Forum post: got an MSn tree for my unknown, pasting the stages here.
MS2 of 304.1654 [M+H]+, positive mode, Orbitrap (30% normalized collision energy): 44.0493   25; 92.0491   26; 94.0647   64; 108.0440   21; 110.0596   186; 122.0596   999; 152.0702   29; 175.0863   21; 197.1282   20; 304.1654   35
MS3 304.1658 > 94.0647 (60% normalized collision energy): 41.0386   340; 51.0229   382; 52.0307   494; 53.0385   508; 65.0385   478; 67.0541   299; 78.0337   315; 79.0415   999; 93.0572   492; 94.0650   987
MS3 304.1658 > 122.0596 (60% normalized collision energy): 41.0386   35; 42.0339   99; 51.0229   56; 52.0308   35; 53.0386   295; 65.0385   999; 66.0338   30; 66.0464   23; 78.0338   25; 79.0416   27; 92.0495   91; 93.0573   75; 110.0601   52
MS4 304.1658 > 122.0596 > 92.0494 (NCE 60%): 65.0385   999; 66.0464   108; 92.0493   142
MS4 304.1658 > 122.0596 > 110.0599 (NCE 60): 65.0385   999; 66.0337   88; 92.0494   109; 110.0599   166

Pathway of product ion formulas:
C16H22N3O3+ -(C10H14N2O3)-> C6H8N+
C16H22N3O3+ -(C9H14N2O2)-> C7H8NO+ -(CH2O)-> C6H6N+
C16H22N3O3+ -(C9H14N2O2)-> C7H8NO+ -(C)-> C6H8NO+
Which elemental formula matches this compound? C16H21N3O3. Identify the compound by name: 3-(3,5-DIMETHYL-1,2-OXAZOL-4-YL)-N-[(2-METHOXYPYRIDIN-3-YL)METHYL]-N-METHYLPROPANAMIDE. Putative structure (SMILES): COc1ncccc1CN(C)C(=O)CCc1c(C)noc1C.
